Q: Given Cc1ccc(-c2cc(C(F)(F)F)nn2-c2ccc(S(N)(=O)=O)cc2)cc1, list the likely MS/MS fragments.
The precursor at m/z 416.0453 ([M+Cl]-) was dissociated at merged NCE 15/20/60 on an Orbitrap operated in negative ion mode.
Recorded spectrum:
380.0670 (100, C17H13F3N3O2S-), 68.9951 (32, CF3-), 276.0930 (12), 247.1105 (7), 159.0354 (6), 179.0417 (6), 296.0994 (4), 316.1052 (3)
